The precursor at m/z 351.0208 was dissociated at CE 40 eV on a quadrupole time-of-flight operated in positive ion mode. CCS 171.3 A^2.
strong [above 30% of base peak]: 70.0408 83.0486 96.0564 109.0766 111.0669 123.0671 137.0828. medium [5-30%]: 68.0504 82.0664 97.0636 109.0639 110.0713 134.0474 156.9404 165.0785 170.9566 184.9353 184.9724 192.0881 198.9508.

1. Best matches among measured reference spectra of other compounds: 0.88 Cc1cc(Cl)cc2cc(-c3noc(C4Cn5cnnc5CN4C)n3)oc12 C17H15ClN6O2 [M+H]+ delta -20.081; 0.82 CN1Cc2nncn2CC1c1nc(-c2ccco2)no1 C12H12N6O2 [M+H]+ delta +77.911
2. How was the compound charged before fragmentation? [M+H]+
3. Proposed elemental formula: C12H11BrN6O2
4. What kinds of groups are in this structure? tertiary amine; furan; aryl bromide
5. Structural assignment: c1cc(Br)oc1-c1noc(C2Cn3cnnc3CN2C)n1
6. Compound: 3-(5-bromofuran-2-yl)-5-{7-methyl-5H,6H,7H,8H-[1,2,4]triazolo[4,3-a]pyrazin-6-yl}-1,2,4-oxadiazole
